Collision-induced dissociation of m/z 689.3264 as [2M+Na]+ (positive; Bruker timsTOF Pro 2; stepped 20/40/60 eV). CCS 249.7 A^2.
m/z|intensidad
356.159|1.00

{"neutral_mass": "333.1689", "formula": "C17H23N3O4"}
